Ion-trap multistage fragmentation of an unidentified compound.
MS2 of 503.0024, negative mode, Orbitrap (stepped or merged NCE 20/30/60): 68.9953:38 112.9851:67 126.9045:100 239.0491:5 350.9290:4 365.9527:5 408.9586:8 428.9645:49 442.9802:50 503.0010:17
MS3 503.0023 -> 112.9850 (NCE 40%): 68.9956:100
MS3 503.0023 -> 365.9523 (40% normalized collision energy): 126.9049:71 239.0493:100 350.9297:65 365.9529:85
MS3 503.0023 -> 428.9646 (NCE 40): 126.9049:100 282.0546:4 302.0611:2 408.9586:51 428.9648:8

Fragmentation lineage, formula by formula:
C17H14F2IN4O4- -(FH7O3)-> C17H7FIN4O-
1. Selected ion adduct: [M-H]-
2. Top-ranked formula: C17H15F2IN4O4
3. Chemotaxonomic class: Pyrido2,3-dpyrimidines
4. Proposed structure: Cn1c(=O)c(F)c(Nc2ccc(I)cc2F)c2c(=O)n(CC(O)CO)cnc21
